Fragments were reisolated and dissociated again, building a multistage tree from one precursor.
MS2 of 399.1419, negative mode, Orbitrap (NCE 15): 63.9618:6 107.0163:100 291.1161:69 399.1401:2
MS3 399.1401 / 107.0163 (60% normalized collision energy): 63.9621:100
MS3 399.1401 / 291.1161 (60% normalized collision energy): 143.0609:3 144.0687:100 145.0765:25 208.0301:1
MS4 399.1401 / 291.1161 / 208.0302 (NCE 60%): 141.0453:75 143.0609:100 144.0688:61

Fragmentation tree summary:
C18H27N2O4S2-, minus C15H20N2O2S gives C3H7O2S-
C18H27N2O4S2-, minus C3H8O2S gives C15H19N2O2S-, minus C6H11 gives C9H8N2O2S-
{"adduct": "[M-H]-", "formula": "C18H28N2O4S2", "smiles": "c12cc(NS(=O)(=O)C3CCCCC3)ccc1N(S(=O)(=O)CCC)CCC2"}
